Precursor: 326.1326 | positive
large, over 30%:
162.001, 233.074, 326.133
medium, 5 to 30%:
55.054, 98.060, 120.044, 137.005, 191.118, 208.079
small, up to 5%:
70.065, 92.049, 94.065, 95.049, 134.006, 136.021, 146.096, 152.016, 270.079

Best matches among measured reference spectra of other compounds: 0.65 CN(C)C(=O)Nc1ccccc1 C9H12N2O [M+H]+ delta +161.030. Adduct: [M+H]+. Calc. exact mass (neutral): 325.1249. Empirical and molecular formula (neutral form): C18H19N3OS. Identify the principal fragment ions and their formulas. 233.074 C12H13N2OS+; 162.001 C8H4NOS+; 120.044 C7H6NO+; 98.060 C5H8NO+; 55.054 C4H7+. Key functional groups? amide, aniline nitrogen, benzene ring, pyrrolidine. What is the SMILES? C1CCN(C(=O)c2ccc(NC(=S)Nc3ccccc3)cc2)C1. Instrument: Orbitrap ID-X. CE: merged NCE 20/30/60.
